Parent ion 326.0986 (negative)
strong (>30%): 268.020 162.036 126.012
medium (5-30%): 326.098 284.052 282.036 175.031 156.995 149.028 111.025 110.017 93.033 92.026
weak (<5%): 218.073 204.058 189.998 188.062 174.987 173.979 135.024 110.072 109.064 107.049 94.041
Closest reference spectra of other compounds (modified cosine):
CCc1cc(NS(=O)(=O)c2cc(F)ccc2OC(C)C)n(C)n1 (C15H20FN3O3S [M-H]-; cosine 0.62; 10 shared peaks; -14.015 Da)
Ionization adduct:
[M-H]-
Candidate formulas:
C14H18FN3O3S (+1.8 ppm), C12H15F2N7S (-5.8 ppm), C10H18FN3O8 (-5.9 ppm); 56 CHNOPSFCl formulas within 10 ppm
Neutral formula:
C14H18FN3O3S
Major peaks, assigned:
284.052 C11H11FN3O3S-; 282.036 C11H9FN3O3S-; 268.020 C10H7FN3O3S-; 156.995 C6H5O3S-; 111.025 C6H4FO-
2D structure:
CCn1nccc1NS(=O)(=O)c1cc(F)ccc1OC(C)C
Name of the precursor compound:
N-(1-ethyl-1H-pyrazol-5-yl)-5-fluoro-2-(propan-2-yloxy)benzene-1-sulfonamide
MS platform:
Bruker timsTOF Pro 2
Energy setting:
40 eV
CCS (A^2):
169.1
